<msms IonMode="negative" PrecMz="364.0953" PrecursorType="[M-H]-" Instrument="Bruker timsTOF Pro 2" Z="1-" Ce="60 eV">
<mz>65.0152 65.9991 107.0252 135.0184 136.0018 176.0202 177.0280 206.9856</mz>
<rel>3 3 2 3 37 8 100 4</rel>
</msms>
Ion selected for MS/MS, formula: C14H17F3N3O3S-. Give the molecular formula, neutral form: C14H18F3N3O3S. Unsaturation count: 6. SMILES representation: O=C(CS(=O)Cc1nc(O)cc(C(F)(F)F)n1)NC1CCCCC1.
